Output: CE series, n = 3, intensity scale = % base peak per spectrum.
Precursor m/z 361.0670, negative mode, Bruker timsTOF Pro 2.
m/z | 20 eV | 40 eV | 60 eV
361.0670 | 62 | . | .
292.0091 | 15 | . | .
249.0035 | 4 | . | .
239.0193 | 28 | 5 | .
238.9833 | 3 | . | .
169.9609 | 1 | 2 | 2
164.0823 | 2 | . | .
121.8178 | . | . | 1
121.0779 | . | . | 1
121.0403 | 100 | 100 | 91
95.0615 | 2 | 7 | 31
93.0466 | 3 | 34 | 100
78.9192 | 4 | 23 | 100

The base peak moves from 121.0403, C6H5N2O-, at the lowest energy to 78.9192, Br-, at the highest.
In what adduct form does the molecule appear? [M-H]-
Based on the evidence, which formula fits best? C16H19BrN4O
Propose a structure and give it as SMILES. Cc1cc(CC(=O)N2CCN(c3cccc(Br)c3)CC2)n[nH]1
